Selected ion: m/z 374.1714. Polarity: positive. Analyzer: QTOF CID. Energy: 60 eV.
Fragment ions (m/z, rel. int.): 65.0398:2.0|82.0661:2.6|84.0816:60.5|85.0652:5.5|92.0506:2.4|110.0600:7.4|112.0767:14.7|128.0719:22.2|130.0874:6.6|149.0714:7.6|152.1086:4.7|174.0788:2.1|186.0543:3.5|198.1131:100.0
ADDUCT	[M+H]+
CANDIDATE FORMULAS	C19H23N3O5 (+0.9 ppm), C14H32ClN3O2S2 (+4.5 ppm), C14H29F2N3O2S2 (-7.5 ppm); 76 CHNOPSFCl formulas within 10 ppm
FORMULA	C19H23N3O5
FRAGMENTS	198.1131 C10H16NO3+, 149.0714 C8H9N2O+, 128.0719 C6H10NO2+, 112.0767 C6H10NO+, 84.0816 C5H10N+
SMILES	COc1ccc(-c2noc(CCCC(=O)N3CCC(C)(C(=O)O)C3)n2)cc1
NAME	1-{4-[3-(4-methoxyphenyl)-1,2,4-oxadiazol-5-yl]butanoyl}-3-methylpyrrolidine-3-carboxylic acid
